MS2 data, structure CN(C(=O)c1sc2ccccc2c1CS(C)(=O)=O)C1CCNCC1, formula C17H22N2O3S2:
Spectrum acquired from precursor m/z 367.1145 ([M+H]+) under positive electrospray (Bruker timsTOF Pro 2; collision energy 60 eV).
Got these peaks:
strong (>30%): 135.027 [C8H7S+] 146.019 [C9H6S+] 147.027 [C9H7S+] 175.022 [C10H7OS+] 191.017
medium (5-30%): 82.066 [C5H8N+] 84.082 [C5H10N+] 91.055 161.006 [C9H5OS+] 163.022 [C9H7OS+] 174.014 [C10H6OS+] 202.033 [C11H8NOS+] 204.049 [C11H10NOS+]
weak (<5%): 102.047 176.054 [C10H10NS+] 189.002
Collision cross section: 181.5
